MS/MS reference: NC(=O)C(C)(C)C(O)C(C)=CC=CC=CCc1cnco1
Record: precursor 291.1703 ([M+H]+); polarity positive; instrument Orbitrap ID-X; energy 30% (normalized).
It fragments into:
[79.0540, 18] C6H7+; [81.0697, 16] C6H9+; [82.0286, 13] C4H4NO+; [86.0599, 13] C4H8NO+; [93.0698, 14] C7H9+; [95.0854, 13] C7H11+;
[106.0650, 23] C7H8N+; [108.0443, 31] C6H6NO+; [131.0855, 24]; [134.0600, 100] C8H8NO+; [135.0678, 13] C8H9NO+; [149.0960, 13] C10H13O+;
[176.1071, 71] C11H14NO+; [186.0915, 27] C12H12NO+; [204.1020, 96] C12H14NO2+; [228.1385, 45] C15H18NO+
